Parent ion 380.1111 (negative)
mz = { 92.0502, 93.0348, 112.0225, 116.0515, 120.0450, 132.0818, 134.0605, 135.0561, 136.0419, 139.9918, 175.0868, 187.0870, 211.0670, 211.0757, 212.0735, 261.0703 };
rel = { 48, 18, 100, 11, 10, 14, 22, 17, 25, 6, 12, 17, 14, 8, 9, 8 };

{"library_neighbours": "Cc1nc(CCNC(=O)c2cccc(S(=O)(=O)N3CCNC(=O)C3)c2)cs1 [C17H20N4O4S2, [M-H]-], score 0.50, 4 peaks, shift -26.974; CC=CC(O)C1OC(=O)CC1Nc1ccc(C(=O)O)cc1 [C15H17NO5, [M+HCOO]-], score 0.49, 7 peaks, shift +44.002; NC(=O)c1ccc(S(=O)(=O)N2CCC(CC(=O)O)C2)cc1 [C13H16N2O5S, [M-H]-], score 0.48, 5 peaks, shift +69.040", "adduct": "[M-H]-", "candidate_formulas": "C17H23N3O3S2 (+0.8 ppm), C14H21F2N3O5S (+3.6 ppm), C15H22F2NO6P (+8.1 ppm), C22H23NOS2 (-9.8 ppm); 124 CHNOPSFCl formulas within 10 ppm", "formula": "C17H23N3O3S2", "rdbe": "8", "smiles": "Cc1nc(CCNC(=O)c2ccc(S(=O)(=O)NC(C)(C)C)cc2)cs1", "instrument": "Bruker timsTOF Pro 2", "collision_energy": "60 eV", "ccs": "199.3"}
